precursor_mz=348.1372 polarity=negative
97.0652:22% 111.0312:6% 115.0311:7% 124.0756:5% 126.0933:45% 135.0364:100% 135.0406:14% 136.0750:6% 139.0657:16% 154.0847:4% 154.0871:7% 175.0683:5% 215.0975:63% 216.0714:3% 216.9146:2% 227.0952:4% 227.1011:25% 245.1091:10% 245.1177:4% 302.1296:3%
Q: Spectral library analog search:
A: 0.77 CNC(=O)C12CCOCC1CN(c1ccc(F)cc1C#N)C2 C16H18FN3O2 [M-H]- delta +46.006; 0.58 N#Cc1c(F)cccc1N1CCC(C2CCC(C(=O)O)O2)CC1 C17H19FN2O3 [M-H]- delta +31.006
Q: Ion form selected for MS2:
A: [M+HCOO]-
Q: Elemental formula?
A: C16H18FN3O2
Q: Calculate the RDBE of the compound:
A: 9
Q: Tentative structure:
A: CNC(=O)C12CCOCC1CN(c1cccc(F)c1C#N)C2
Q: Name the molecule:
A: (3aR,7aR)-2-(2-cyano-3-fluorophenyl)-N-methyl-octahydropyrano[3,4-c]pyrrole-7a-carboxamide
Q: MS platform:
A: Bruker timsTOF Pro 2
Q: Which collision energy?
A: 40 eV
Q: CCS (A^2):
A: 179.1
